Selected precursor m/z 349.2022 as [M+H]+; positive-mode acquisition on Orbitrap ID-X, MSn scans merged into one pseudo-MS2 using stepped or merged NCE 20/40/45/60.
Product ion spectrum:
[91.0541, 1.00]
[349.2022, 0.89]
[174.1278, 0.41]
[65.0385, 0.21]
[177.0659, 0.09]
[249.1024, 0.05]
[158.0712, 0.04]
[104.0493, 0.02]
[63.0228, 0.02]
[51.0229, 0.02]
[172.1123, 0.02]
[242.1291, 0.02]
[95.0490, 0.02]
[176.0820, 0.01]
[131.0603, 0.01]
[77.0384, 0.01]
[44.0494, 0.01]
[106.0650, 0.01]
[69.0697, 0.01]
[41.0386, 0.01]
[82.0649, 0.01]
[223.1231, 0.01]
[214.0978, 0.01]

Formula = C21H24N4O
Precursor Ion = C21H25N4O+
Fragments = 174.1278 C12H16N+; 158.0712 C9H8N3+; 91.0541 C7H7+; 65.0385 C5H5+
Smiles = Cc1ccn2cc(C(=O)NC3CCN(Cc4ccccc4)CC3)nc2c1
